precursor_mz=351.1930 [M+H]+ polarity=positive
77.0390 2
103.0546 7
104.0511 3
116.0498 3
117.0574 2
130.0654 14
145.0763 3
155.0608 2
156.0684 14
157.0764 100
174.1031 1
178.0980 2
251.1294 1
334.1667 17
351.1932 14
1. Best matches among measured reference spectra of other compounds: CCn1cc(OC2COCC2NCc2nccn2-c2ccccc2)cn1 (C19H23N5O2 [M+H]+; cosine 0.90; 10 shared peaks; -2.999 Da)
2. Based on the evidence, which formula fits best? C19H22N6O
3. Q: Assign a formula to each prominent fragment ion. 334.1667 C19H20N5O+; 157.0764 C10H9N2+; 156.0684 C10H8N2+; 145.0763 C9H9N2+
4. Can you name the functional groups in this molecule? lactam; secondary amine; benzene ring; imidazole; pyrazole
5. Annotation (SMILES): Cn1nccc1C1NC(=O)CCC1NCc1nccn1-c1ccccc1
6. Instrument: Bruker timsTOF Pro 2
7. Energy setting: 20/40/60 eV combined
8. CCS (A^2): 184.0
